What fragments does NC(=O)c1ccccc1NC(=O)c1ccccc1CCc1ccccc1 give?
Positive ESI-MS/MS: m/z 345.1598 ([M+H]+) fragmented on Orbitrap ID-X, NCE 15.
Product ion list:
131.0492=6 [C9H7O+]
209.0961=84 [C15H13O+]
328.1331=100 [C22H18NO2+]
